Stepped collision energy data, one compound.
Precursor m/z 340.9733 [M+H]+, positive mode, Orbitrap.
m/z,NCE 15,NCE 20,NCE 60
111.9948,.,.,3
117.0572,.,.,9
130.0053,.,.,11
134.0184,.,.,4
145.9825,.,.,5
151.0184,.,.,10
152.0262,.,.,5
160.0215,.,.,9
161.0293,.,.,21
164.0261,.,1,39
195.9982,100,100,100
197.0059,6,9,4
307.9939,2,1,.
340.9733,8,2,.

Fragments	195.9982 C9H7ClNS+; 161.0293 C9H7NS+
Formula	C14H10Cl2N2S2
Name	5-chloro-2-({4-[(5-chloro-2-pyridinyl)sulfanyl]-2-butynyl}sulfanyl)pyridine
Smiles	Clc1ccc(SCC#CCSc2ccc(Cl)cn2)nc1
